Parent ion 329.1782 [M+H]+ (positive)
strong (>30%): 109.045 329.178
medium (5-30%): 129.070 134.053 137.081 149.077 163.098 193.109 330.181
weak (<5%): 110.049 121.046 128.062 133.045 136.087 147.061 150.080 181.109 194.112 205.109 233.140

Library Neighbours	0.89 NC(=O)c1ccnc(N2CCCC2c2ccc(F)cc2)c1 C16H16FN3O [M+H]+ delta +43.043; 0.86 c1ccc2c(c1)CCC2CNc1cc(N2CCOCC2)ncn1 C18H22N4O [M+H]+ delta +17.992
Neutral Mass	328.1699
Formula	C18H21FN4O
Diagnostic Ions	109.045 = fluorobenzyl
Smiles	c1ccc(C2CCCN2c2cc(N3CCOCC3)ncn2)cc1F
Instrument	Bruker timsTOF Pro 2
Collision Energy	stepped 20/40/60 eV
Ccs	179.4
